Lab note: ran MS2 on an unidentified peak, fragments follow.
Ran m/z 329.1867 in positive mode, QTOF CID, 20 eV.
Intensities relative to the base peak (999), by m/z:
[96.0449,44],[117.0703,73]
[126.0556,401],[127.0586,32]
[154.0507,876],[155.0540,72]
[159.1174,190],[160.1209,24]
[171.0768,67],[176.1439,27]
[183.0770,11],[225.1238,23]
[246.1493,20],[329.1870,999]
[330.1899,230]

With [M+H]+ as the ion type, we get M = 329.1867 - 1.0073 = 328.1794.
37 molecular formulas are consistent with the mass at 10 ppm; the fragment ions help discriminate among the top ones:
C16H25FN2O4 -1.3 ppm, 83%
C11H26ClFN6O2 +1.4 ppm, 55%
C10H26FN6O3P +1.9 ppm, 56%
C19H24N2O3 +2.2 ppm, 84%
C16H28N2O3S -8.0 ppm, 83%
Fragment-based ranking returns C19H24N2O3; error = +2.2 ppm, RDBE = 9.
Sub-formulas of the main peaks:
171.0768 C7H11N2O3+, loss of C12H14
159.1174 C12H15+, loss of C7H10N2O3
154.0507 C7H8NO3+, loss of C12H17N
126.0556 C6H8NO2+, loss of C13H17NO
117.0703 C9H9+, loss of C10H16N2O3
Identified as Cc1cc(COCC(=O)N2CC(C)(C)CC2c2ccccc2)no1 (molecular formula C19H24N2O3).
